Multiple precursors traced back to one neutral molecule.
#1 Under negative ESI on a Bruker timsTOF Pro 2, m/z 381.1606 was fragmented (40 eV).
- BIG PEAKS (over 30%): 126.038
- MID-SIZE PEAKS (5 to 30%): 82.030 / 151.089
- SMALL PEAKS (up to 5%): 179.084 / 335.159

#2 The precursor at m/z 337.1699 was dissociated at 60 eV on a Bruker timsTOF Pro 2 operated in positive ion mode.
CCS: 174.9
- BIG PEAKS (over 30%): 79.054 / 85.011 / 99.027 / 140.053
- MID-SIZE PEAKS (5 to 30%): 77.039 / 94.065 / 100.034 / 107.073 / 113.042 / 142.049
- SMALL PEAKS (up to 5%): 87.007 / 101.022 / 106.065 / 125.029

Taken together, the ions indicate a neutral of 336.1624 from 381.1606 as [M+HCOO]-; 336.1626 from 337.1699 as [M+H]+.
1. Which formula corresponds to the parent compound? C16H24N4O2S
2. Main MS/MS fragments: from the [M+HCOO]- precursor, 179.084 C9H11N2O2-, 126.038 C6H8NS-, 82.030 C4H4NO-
3. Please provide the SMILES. n1c(C(C)C)csc1CNC(=O)NCC1CC(=O)N(C2CC2)C1
